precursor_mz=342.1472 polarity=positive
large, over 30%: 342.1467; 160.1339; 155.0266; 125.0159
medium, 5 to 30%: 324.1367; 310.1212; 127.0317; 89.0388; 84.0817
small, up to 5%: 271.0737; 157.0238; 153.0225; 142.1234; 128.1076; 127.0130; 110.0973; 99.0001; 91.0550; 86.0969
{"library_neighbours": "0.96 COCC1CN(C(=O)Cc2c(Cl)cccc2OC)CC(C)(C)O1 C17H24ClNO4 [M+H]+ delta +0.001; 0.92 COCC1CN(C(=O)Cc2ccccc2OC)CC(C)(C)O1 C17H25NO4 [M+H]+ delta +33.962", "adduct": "[M+H]+", "formula": "C17H24ClNO4", "precursor_ion": "C17H25ClNO4+", "smiles": "COCC1CN(C(=O)Cc2cc(Cl)ccc2OC)CC(C)(C)O1", "instrument": "Bruker timsTOF Pro 2", "collision_energy": "stepped 20/40/60 eV", "ccs": "178.2"}
